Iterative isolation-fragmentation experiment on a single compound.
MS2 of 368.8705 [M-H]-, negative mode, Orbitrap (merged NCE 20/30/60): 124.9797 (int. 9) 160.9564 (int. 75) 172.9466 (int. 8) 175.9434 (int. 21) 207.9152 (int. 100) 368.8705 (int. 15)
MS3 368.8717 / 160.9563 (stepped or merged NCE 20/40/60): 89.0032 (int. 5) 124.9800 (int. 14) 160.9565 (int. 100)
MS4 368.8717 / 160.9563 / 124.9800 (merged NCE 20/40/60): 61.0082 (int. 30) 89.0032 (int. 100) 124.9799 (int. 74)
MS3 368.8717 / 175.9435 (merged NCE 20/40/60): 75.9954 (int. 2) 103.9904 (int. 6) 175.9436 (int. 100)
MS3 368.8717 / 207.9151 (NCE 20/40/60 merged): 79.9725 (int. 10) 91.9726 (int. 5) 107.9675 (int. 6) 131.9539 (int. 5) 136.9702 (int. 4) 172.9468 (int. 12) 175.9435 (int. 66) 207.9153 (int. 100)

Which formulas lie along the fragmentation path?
C12H5Cl4O3S-, minus C6H2Cl2O2S gives C6H3Cl2O-, minus ClH gives C6H2ClO-
C12H5Cl4O3S-, minus C6H3Cl2O gives C6H2Cl2O2S-
Q: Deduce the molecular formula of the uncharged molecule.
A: C12H6Cl4O3S
Q: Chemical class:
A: Benzene and substituted derivatives / Phenyl sulfoxides
Q: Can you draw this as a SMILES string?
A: [O-][S+](c1cc(Cl)cc(Cl)c1O)c1cc(Cl)cc(Cl)c1O
Q: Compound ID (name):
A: Bithionoloxide
